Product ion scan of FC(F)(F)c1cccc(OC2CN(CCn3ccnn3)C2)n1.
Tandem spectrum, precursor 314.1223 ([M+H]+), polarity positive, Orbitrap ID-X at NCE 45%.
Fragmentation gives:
272.113 4
255.087 4
230.091 11
190.059 6
151.086 100 C8H11N2O+
137.071 3
125.071 10
110.060 3
82.065 5 C5H8N+
57.044 5
